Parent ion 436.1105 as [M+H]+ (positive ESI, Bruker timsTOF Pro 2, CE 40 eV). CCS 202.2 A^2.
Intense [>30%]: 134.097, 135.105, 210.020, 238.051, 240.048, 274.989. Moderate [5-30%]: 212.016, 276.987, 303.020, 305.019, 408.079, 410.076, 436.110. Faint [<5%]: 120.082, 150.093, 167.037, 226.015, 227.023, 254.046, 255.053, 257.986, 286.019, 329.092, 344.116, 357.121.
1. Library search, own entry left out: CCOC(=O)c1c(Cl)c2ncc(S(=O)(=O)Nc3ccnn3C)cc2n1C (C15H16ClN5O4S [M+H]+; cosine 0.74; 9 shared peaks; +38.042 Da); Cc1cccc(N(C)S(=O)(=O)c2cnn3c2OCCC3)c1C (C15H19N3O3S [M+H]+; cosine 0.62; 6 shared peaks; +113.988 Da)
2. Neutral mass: 435.1020
3. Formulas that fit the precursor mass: C20H22ClN3O4S (+2.9 ppm), C13H25NO13S (-3.3 ppm), C13H24ClF6N3S2 (+6.4 ppm); 258 CHNOPSFCl formulas within 10 ppm
4. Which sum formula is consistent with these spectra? C20H22ClN3O4S
5. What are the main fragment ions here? 408.079 C18H19ClN3O4S+; 303.020 C11H12ClN2O4S+; 274.989 C9H8ClN2O4S+; 135.105 C9H13N+; 134.097 C9H12N+
6. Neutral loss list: C2H4 (ethylene) to 408.079
7. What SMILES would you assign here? CCOC(=O)c1c(Cl)c2ncc(S(=O)(=O)N(C)c3cc(C)cc(C)c3)cc2n1C
